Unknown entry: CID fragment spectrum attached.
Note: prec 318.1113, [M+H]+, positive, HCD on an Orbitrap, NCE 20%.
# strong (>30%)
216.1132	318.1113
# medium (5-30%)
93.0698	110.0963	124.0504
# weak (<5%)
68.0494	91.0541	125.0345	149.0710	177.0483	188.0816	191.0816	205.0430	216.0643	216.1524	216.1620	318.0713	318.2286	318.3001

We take [M+H]+, so the intact neutral weighs 318.1113 - 1.0073 = 317.1040 Da.
formula_candidates=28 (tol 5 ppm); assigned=C15H16ClN5O; error=-1.0 ppm; rdbe=10
Assigned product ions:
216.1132 C12H14N3O+, loss of C3H3ClN2
124.0504 C5H6N3O+, loss of C10H11ClN2
110.0963 C7H12N+, loss of C8H5ClN4O
93.0698 C7H9+, loss of C8H8ClN5O
For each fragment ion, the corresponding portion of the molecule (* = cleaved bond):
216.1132 *C1CC2CCC(C1)N2C(=O)c1cnccn1
124.0504 *N(*)C(=O)c1cnccn1
110.0963 *C1CC2CCC(C1)N2*
Confirmed: n1(C2CC3CCC(C2)N3C(=O)c2cnccn2)cc(Cl)cn1 (C15H16ClN5O).
